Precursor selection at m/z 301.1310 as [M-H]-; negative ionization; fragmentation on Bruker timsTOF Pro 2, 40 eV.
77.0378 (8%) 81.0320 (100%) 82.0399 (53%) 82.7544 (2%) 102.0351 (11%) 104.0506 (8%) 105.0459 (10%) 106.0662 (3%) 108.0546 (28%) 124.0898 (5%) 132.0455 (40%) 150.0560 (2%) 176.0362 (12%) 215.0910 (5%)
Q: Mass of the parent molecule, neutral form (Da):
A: 302.1379
Q: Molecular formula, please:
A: C15H18N4O3
Q: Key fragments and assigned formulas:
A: 176.0362 C9H6NO3-, 132.0455 C8H6NO-, 105.0459 C6H5N2-, 102.0351 C7H4N-, 82.0399 C3H4N3-
Q: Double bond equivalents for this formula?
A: 9
Q: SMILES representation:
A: CC(C)n1cc(NC(=O)NCc2cccc(C(=O)O)c2)cn1
